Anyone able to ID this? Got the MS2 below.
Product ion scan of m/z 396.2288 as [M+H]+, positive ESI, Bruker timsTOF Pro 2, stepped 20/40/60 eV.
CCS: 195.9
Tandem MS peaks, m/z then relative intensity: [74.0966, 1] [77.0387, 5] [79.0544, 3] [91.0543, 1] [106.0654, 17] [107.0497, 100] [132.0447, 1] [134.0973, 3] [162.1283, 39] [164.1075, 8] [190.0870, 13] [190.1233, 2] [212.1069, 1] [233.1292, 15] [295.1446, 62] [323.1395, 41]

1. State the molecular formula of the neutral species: C23H29N3O3
2. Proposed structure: CCN(CC)C(=O)C(NC(=O)N(Cc1cccc(O)c1)C1CC1)c1ccccc1
3. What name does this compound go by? 2-({cyclopropyl[(3-hydroxyphenyl)methyl]carbamoyl}amino)-N,N-diethyl-2-phenylacetamide
